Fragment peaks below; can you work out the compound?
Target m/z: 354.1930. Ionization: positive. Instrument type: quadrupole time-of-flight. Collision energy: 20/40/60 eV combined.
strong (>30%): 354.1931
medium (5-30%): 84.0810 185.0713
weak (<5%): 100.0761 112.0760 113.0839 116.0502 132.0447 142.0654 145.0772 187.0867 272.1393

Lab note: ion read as [M+H]+, so M = 354.1930 - 1.0073 = 353.1857 Da.
Only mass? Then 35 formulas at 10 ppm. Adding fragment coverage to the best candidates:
C19H23N5O2 +1.6 ppm, 100%
C18H27NO6 +5.3 ppm, 88%
C17H22F3N5 +8.5 ppm, 100%
C14H21F2N9 -8.7 ppm, 94%
Explained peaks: C19H23N5O2 ties C17H22F3N5. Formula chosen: C19H23N5O2 (+1.6 ppm, RDBE 11).
Working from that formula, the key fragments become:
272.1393 C15H18N3O2+, loss of C4H6N2
185.0713 C11H9N2O+, loss of C8H15N3O
112.0760 C6H10NO+, loss of C13H14N4O
100.0761 C5H10NO+, loss of C14H14N4O; methylene-morpholinium
84.0810 C5H10N+, loss of C14H14N4O2
Assign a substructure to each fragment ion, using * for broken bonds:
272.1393 *Cc1cccc(-c2noc(C3CN(C)CC(C)O3)n2)c1
112.0760 *C1CN(C)CC(C)O1
84.0810 *CN(C)CC(*)C
What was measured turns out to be Cc1nccn1Cc1cccc(-c2noc(C3CN(C)CC(C)O3)n2)c1, i.e. C19H23N5O2.
Isomers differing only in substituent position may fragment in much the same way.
